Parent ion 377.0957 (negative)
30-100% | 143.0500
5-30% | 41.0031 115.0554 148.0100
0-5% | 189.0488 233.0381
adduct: [M-H]-
formula: C21H18N2O3S
fragments: 189.0488 C10H9N2S-, 148.0100 C7H4N2S-, 143.0500 C10H7O-, 115.0554 C9H7-, 41.0031 C2HO-
smiles: O=C(O)Cn1c(SCCOc2cccc3ccccc23)nc2ccccc21
instrument: Orbitrap ID-X, MSn scans merged into one pseudo-MS2
collision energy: merged NCE 20/30/40/60
